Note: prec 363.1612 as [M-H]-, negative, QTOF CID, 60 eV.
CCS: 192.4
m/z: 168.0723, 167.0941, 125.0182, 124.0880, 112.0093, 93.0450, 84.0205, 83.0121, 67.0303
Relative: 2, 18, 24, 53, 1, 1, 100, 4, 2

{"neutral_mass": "364.1681", "precursor_ion": "C16H23N6O2S-", "fragments": "125.0182 C5H5N2S-; 124.0880 C6H10N3-; 84.0205 C2H2N3O-", "formula": "C16H24N6O2S", "rdbe": "8", "groups": "urea; piperidine; thiazole", "smiles": "Cc1nc(CC(C)C)c(NC(=O)N2CCC(n3cn[nH]c3=O)CC2)s1"}
